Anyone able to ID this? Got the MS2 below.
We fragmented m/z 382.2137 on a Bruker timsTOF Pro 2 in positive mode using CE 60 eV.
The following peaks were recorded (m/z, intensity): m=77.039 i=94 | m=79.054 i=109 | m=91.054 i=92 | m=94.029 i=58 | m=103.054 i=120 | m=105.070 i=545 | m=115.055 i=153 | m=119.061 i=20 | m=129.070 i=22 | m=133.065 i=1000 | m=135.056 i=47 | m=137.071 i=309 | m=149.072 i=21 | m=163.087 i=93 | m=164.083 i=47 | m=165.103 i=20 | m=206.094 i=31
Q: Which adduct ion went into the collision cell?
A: [M+H]+
Q: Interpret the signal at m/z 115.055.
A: C9H7+
Q: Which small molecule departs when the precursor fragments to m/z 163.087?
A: C13H17NO2
Q: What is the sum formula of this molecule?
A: C22H27N3O3
Q: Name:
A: 2-(3,4-dihydro-1H-2-benzopyran-1-yl)-1-[4-(6-ethoxypyridin-2-yl)piperazin-1-yl]ethan-1-one
Q: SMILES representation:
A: CCOc1cccc(N2CCN(C(=O)CC3OCCc4ccccc43)CC2)n1
